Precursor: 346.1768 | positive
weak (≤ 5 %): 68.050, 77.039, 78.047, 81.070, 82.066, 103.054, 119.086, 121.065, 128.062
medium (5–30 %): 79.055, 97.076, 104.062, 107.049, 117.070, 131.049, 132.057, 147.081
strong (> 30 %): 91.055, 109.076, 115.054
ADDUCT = [M+H]+
FORMULA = C18H23N3O4
PRECURSOR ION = C18H24N3O4+
FRAGMENTS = 115.054 C9H7+; 109.076 C6H9N2+; 91.055 C7H7+
SMILES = COc1cccc(C(C)(CC(=O)O)NC(=O)Cn2nc(C)cc2C)c1
INSTRUMENT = Bruker timsTOF Pro 2
COLLISION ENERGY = 60 eV
CCS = 184.1
